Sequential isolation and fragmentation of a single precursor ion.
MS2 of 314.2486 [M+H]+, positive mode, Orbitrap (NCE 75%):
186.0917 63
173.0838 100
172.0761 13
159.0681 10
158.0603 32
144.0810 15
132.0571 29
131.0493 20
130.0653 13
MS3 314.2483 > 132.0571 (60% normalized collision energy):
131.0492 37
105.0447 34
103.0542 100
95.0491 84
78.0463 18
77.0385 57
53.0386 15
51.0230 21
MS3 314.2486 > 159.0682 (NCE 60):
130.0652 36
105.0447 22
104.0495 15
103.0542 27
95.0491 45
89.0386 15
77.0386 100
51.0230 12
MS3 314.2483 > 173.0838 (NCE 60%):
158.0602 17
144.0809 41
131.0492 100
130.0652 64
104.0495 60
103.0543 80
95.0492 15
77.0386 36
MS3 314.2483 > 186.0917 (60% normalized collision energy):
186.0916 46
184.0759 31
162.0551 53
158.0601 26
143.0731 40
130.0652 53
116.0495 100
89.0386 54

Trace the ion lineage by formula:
C21H32NO+ -(C11H23)-> C10H9NO+
C21H32NO+ -(C10H21)-> C11H11NO+
C21H32NO+ -(C9H20)-> C12H12NO+
1. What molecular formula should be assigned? C21H31NO
2. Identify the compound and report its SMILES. CCCCCCCCCCCc1cc(=O)c2ccccc2n1C
3. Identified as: 1-Methyl-2-undecylquinolin-4(1H)-one
4. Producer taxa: Tetradium ruticarpum
